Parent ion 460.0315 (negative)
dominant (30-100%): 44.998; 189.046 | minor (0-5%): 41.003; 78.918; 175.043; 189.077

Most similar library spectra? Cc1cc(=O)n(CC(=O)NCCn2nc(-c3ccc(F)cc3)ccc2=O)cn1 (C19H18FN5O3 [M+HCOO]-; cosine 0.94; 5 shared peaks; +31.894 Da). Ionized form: [M+HCOO]-. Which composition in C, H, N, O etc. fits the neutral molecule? C19H15BrFN3O2. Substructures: amide, benzene ring, aryl fluoride, aryl bromide. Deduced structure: O=C(NCCn1nc(-c2ccc(F)cc2)ccc1=O)c1cccc(Br)c1. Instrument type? Orbitrap ID-X. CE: 60% (normalized).
